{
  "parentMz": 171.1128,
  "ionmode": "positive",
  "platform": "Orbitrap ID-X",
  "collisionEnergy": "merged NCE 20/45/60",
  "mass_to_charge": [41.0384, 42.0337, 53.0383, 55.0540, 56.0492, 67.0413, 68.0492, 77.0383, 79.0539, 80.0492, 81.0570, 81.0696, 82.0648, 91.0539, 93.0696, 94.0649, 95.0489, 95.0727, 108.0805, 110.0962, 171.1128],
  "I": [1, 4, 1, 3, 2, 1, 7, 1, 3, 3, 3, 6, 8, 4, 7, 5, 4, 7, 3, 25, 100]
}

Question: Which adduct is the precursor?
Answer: [M+H]+
Question: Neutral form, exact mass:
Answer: 170.1055
Question: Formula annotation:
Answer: C8H14N2O2
Question: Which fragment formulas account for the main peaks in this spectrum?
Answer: 110.0962 C7H12N+, 95.0727 C6H9N+, 93.0696 C7H9+, 82.0648 C5H8N+, 68.0492 C4H6N+
Question: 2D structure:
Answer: NC1(C(=O)O)CN2CCC1CC2
